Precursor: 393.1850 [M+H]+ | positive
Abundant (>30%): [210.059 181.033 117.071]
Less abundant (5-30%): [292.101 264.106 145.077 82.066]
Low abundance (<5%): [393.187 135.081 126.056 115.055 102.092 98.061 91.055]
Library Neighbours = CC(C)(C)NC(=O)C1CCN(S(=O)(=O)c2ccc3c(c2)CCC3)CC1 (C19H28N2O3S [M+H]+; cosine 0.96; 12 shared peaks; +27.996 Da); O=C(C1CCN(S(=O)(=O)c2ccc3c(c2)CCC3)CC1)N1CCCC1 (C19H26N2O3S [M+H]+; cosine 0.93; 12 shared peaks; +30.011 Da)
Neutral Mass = 392.1770
Candidate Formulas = C20H28N2O4S (+1.9 ppm), C13H29FN2O10 (-7.4 ppm), C15H26ClFN6O3 (+9.8 ppm), C10H30ClN8O4P (-9.9 ppm); 102 CHNOPSFCl formulas within 10 ppm
Formula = C20H28N2O4S
Smiles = O=C(NCC1CCOC1)C1CCN(S(=O)(=O)c2ccc3c(c2)CCC3)CC1
Instrument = Bruker timsTOF Pro 2
Collision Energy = 40 eV
Ccs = 194.6
